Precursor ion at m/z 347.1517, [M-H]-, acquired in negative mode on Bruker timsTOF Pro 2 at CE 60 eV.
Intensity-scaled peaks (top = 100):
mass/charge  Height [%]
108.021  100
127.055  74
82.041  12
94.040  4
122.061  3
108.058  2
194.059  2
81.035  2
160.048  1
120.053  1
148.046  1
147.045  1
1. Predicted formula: C20H20N4O2
2. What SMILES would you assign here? O=C(Nc1cn[nH]c1)C1CCN(C(=O)c2cccc3ccccc23)CC1
